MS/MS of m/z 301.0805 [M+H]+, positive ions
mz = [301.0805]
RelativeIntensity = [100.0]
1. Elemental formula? C16H13FN2OS
2. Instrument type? Orbitrap ID-X
3. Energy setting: NCE 20
